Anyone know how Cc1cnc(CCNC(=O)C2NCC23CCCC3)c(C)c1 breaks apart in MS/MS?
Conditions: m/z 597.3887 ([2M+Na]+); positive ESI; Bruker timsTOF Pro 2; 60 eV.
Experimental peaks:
+++ [above 30% of base peak]: 310.190 [C17H25N3NaO+]
++ [5-30%]: 228.111 [C11H15N3NaO+]
+ [below 5%]: 150.089 [C7H13NNaO+]
CCS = 247.9
